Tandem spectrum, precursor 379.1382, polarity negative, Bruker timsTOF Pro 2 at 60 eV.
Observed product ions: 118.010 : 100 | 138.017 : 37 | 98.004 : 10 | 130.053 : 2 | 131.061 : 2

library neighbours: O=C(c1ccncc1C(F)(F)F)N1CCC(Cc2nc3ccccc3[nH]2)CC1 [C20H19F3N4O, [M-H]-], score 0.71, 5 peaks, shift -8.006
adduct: [M-H]-
neutral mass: 380.1449
formula: C21H18F2N4O
groups: amide, nitrile, benzene ring, piperidine, imidazole, aryl fluoride
smiles: c1ccc2nc(CC3CCN(C(=O)c4c(F)cc(C#N)cc4F)CC3)[nH]c2c1
